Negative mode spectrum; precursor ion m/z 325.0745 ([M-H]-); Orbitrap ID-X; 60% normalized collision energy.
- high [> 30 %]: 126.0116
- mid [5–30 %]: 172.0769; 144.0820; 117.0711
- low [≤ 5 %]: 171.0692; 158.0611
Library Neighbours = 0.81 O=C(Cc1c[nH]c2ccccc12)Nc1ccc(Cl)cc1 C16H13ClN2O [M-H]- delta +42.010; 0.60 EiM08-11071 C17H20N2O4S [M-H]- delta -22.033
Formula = C18H15ClN2O2
Smiles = Cc1ccc(-c2cc(CC(=O)Nc3ccc(Cl)cc3)no2)cc1
